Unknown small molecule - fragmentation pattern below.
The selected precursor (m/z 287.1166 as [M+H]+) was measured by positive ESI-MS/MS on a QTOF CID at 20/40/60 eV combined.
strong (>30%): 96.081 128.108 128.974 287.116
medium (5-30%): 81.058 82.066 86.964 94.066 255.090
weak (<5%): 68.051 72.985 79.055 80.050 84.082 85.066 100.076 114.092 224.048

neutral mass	286.1084
precursor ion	C13H20ClN2O3+
fragments	255.090 C12H16ClN2O2+, 128.974 C5H2ClO2+, 128.108 C7H14NO+, 96.081 C6H10N+, 94.066 C6H8N+, 82.066 C5H8N+, 81.058 C5H7N+, 80.050 C5H6N+
neutral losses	CH4O (methanol) to 255.090
formula	C13H19ClN2O3
smiles	C1(OC)CC(CN(C)C(=O)c2ccoc2Cl)N(C)C1
